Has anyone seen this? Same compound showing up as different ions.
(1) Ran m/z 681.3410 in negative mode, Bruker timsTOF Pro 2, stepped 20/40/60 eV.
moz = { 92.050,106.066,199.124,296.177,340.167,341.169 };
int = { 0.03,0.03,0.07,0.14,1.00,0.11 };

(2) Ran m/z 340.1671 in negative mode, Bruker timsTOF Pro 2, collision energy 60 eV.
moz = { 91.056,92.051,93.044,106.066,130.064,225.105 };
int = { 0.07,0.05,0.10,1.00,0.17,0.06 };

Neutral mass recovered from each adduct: 341.1741 from 681.3410 as [2M-H]-, 341.1744 from 340.1671 as [M-H]-.
Q: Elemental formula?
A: C19H23N3O3
Q: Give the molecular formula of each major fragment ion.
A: from the [M-H]- precursor, 225.105 C14H13N2O-, 92.051 C6H6N-, 91.056 C7H7-
Q: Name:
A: 1-[1-(4-methylphenyl)-5-(propan-2-yl)-1H-pyrazole-4-carbonyl]pyrrolidine-3-carboxylic acid
Q: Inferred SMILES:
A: c1(C)ccc(-n2ncc(C(=O)N3CCC(C(=O)O)C3)c2C(C)C)cc1
